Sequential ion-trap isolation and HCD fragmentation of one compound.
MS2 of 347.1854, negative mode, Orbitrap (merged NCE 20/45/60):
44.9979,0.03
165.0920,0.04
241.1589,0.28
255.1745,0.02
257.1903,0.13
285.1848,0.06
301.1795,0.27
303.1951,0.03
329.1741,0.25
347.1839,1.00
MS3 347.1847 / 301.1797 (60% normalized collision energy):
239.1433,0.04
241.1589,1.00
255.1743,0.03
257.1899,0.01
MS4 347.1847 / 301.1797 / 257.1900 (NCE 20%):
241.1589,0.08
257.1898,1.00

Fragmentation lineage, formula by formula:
C20H27O5-, minus CH2O2 gives C19H25O3-, minus CO2 gives C18H25O-
{"adduct": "[M-H]-", "formula": "C20H28O5", "class": "Lipids and lipid-like molecules > Prenol lipids > Terpene lactones", "smiles": "C12(C)CCCC(C)(C3CCC4CC3(C(=O)O)CC4=C)C1C(O)OC2=O"}
